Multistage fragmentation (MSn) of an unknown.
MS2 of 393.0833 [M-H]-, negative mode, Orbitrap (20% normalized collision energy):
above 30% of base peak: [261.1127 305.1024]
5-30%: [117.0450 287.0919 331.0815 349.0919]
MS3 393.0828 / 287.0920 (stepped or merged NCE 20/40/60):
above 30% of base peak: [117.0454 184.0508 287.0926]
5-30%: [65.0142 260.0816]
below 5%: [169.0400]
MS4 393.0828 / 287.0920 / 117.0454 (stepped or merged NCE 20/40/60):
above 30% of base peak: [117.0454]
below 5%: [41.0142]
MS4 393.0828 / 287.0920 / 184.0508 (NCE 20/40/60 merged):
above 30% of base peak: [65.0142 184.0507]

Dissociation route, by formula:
C19H13N4O6-, minus C2H2O5 gives C17H11N4O-, minus C7H5N gives C10H6N3O-
- Suggest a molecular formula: C19H14N4O6
- Write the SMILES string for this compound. c1cccc(Nc2cc(C(=O)O)nc(Nc3ccccc3C(=O)O)n2)c1C(=O)O
